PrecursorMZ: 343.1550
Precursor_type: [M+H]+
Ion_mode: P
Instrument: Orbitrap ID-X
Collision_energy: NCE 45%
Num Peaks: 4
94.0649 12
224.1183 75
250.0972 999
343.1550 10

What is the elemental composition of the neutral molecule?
C21H18N4O
Connectivity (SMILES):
Cc1ccn2cc(-c3cccc(NC(=O)Nc4ccccc4)c3)nc2c1
